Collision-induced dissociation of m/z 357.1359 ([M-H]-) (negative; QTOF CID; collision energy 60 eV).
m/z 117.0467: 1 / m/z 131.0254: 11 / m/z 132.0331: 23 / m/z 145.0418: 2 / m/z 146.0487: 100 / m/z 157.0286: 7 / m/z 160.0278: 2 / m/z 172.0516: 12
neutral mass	358.1430
formula	C21H18N4O2
groups	amide, benzene ring, pyridine, imidazole
smiles	Cn1c(=O)[nH]c2cc(C(=O)NC(c3ccccc3)c3ccccn3)ccc21
